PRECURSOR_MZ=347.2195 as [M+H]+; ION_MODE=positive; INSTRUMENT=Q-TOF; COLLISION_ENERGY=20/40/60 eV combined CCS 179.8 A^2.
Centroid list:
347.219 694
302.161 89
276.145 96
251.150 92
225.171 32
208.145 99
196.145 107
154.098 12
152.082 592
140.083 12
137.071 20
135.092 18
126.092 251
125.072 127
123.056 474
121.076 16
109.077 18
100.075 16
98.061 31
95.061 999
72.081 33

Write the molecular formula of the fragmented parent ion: C17H27N6O2+. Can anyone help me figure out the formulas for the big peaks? 276.145 C13H18N5O2+, 208.145 C11H18N3O+, 196.145 C10H18N3O+, 152.082 C7H10N3O+, 126.092 C7H12NO+, 125.072 C6H9N2O+, 123.056 C6H7N2O+, 95.061 C5H7N2+. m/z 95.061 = C5H7N2+. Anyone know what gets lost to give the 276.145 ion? C4H9N. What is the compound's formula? C17H26N6O2. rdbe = 8. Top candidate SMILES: CCN1CCOC(CNC(=O)Cc2nc[nH]c2C)C1c1ccnn1C.
